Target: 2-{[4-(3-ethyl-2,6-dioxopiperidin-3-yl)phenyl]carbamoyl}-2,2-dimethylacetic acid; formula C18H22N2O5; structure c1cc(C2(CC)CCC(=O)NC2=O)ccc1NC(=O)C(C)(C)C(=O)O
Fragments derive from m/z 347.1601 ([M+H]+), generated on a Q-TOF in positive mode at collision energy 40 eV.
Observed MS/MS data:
S > 30 %: 273.160 [C16H21N2O2+] / 188.108 [C12H14NO+] / 146.097 [C10H12N+] | M 5–30 %: 284.130 [C17H18NO3+] / 244.122 / 242.119 [C15H16NO2+] / 228.139 [C15H18NO+] / 214.123 [C14H16NO+] / 214.086 [C13H12NO2+] / 200.108 [C13H14NO+] / 186.092 [C12H12NO+] / 172.076 [C11H10NO+] / 160.113 [C11H14N+] / 112.076 [C6H10NO+] / 94.066 [C6H8N+] / 93.058 [C6H7N+]
CCS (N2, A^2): 191.5
